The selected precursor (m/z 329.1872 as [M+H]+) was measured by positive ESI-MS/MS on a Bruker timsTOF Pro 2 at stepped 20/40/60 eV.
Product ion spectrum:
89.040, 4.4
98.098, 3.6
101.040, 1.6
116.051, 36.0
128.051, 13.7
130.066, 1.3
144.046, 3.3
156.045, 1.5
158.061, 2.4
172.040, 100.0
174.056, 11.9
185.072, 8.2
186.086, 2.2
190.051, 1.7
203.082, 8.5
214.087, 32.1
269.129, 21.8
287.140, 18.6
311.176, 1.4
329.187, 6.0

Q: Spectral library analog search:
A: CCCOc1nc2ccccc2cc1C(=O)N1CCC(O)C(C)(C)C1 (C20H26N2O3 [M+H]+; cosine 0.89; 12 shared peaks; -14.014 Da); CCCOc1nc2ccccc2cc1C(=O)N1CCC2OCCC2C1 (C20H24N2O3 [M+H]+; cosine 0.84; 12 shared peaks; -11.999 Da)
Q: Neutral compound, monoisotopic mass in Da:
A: 328.1787
Q: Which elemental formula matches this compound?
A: C19H24N2O3
Q: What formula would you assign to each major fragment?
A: 287.140 C16H19N2O3+; 269.129 C16H17N2O2+; 214.087 C13H12NO2+; 172.040 C10H6NO2+; 116.051 C8H6N+
Q: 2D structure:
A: O(CCC)c1nc2ccccc2cc1C(=O)N(C)CC1CC(O)C1
Q: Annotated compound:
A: N-methyl-2-propoxy-N-{[(1s,3s)-3-hydroxycyclobutyl]methyl}quinoline-3-carboxamide
